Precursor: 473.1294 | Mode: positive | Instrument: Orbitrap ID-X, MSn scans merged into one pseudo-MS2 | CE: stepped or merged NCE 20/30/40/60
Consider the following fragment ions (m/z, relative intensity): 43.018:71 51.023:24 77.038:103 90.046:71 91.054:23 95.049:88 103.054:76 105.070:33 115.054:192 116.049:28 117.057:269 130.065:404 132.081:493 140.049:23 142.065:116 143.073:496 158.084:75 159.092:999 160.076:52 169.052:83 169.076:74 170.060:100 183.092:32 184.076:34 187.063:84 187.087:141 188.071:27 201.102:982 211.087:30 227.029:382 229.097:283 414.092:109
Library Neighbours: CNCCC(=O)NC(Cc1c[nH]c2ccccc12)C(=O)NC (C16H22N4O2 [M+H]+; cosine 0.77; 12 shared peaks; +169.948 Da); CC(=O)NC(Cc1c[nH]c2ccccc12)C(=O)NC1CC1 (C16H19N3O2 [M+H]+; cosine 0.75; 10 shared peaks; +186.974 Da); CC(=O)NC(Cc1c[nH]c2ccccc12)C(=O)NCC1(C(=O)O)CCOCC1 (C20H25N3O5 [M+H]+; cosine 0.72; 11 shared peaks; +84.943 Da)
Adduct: [M+H]+
Candidate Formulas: C22H18F6N2O3 (-0.1 ppm), C21H23ClF2N2O6 (+1.8 ppm), C14H31ClFN2O8PS (+2.1 ppm), C25H26ClFN2S2 (+2.4 ppm), C12H22F2N10O4S2 (-2.9 ppm); 200 CHNOPSFCl formulas within 5 ppm
Formula: C22H18F6N2O3
Class: Amino acids, peptides, and analogues
Smiles: CC(=O)NC(Cc1c[nH]c2ccccc12)C(=O)OCc1cc(C(F)(F)F)cc(C(F)(F)F)c1
